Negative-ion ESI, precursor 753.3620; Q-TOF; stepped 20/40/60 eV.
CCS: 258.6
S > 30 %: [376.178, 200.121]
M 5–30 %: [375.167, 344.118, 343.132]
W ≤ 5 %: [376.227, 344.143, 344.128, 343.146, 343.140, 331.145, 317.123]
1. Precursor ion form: [2M-H]-
2. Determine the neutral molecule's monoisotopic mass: 377.1852
3. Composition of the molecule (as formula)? C21H23N5O2
4. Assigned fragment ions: 376.178 C21H22N5O2-, 200.121 C12H14N3-
5. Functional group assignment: amide; urea; benzene ring; piperidine; imidazole
6. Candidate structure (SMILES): NC(=O)c1ccc(CNC(=O)N2CCC(c3nc4ccccc4[nH]3)CC2)cc1
